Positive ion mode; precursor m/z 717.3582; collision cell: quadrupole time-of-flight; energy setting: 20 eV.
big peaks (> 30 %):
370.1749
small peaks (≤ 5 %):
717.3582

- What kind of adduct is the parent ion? [2M+Na]+
- Chemical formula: C18H25N3O4
- Major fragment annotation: 370.1749 C18H25N3NaO4+
